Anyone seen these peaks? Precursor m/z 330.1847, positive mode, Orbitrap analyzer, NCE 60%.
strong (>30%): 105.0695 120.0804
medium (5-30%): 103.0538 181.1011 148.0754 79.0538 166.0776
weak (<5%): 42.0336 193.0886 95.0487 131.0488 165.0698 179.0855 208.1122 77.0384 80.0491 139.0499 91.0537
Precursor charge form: [M+H]+
Neutral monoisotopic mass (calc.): 329.1780
Determine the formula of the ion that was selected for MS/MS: C23H24NO+
Provide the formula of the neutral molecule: C23H23NO
Putative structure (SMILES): CC(NC(=O)C(C)(c1ccccc1)c1ccccc1)c1ccccc1
